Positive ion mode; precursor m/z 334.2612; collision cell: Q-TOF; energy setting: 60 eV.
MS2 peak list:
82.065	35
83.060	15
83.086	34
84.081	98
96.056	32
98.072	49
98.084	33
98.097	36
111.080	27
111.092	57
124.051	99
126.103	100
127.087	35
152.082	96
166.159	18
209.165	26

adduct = [M+H]+
fragments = 152.082 C7H10N3O+; 127.087 C6H11N2O+; 126.103 C6H12N3+; 124.051 C5H6N3O+; 111.092 C6H11N2+; 98.097 C6H12N+; 98.072 C4H8N3+; 84.081 C5H10N+
formula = C18H31N5O
rdbe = 6
smiles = CCc1cc(NC(=O)NC2CCN(CC3CCCC3)CC2)n(C)n1
